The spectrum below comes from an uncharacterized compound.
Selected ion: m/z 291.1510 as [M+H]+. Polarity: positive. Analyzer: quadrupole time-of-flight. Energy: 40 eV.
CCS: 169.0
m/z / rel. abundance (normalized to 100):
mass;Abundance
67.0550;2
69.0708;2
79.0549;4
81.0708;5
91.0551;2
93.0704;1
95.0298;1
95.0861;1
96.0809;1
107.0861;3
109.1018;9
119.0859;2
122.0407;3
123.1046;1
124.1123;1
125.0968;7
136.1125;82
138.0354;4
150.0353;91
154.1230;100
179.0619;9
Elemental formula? C16H19FN2O2. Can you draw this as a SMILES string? OC1CCN(Cc2nc3cc(F)ccc3o2)C12CCCC2.
